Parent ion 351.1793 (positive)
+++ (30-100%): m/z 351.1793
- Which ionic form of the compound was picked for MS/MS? [M+Na]+
- So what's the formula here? C18H24N4O2
- Instrument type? Orbitrap ID-X
- Energy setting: merged NCE 15/20/60
